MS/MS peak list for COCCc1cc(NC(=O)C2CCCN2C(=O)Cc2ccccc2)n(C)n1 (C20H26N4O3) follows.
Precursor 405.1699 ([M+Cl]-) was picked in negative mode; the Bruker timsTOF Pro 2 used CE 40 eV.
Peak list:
251.1499   1.000 / 251.1606   0.271 / 251.1553   0.146 / 154.1002   0.077
CCS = 201.9
